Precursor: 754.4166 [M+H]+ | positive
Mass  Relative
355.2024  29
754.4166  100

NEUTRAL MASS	753.4101
FORMULA	C43H55N5O7
CLASS	Alkaloids and derivatives > Vinca alkaloids
NP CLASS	Alkaloids > Tryptophan alkaloids > Aspidosperma-Iboga hybrid type (Vinca alkaloids)
SMILES	CCC1(O)CC2CN(CCc3c([nH]c4ccccc34)C(C(=O)OC)(c3cc4c(cc3OC)N(C)C3C(O)(C(N)=O)C(O)C5(CC)C=CCN6CCC43C65)C2)C1
NAME	Desacetylvinblastine amide
REPORTED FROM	Catharanthus roseus
INSTRUMENT	Orbitrap ID-X
COLLISION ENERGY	NCE 20%
